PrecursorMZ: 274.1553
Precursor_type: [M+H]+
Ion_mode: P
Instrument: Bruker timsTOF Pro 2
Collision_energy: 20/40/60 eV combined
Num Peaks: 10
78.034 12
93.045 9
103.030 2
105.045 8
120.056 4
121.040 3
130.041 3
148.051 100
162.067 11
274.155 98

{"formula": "C15H19N3O2", "groups": "alcohol, pyridine, pyrimidine", "smiles": "CC1CCC(O)(Cn2cnc3cnccc3c2=O)CC1"}
